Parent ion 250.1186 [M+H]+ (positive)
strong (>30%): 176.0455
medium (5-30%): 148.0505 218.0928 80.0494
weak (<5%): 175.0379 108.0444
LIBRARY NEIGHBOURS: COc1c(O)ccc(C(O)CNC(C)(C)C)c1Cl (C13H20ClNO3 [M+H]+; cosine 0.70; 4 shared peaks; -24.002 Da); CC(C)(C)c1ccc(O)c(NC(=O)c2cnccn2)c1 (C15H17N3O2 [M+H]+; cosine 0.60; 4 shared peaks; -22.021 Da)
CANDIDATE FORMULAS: C12H15N3O3 (-0.1 ppm), C10H17F2N3S (+0.8 ppm), C9H16FN3O4 (-4.7 ppm); 4 CHNOPSFCl formulas within 5 ppm
FORMULA: C12H15N3O3
PRECURSOR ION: C12H16N3O3+
FRAGMENTS: 218.0928 C11H12N3O2+, 176.0455 C8H6N3O2+, 148.0505 C7H6N3O+
NEUTRAL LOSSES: CH4O (methanol) to 218.0928
RDBE: 7
CLASS: Benzimidazoles / 2-benzimidazolylcarbamic acid esters
SMILES: CCCOc1ccc2nc(NC(=O)OC)[nH]c2c1
NAME: Oxibendazole
INSTRUMENT: Orbitrap ID-X
COLLISION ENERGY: NCE 60%
